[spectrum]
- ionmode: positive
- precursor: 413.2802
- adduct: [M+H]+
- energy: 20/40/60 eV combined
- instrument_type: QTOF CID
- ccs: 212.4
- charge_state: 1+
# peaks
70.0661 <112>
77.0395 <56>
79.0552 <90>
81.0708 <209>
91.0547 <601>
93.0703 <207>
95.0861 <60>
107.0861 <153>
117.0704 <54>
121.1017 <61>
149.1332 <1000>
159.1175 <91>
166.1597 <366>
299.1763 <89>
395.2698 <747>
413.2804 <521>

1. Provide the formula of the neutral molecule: C25H36N2O3
2. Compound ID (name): 2-[2-(2-hydroxy-5-methylcyclohexyl)pyrrolidin-1-yl]-2-oxo-N-(3-phenylcyclohexyl)acetamide
3. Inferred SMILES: CC1CCC(O)C(C2CCCN2C(=O)C(=O)NC2CCCC(c3ccccc3)C2)C1
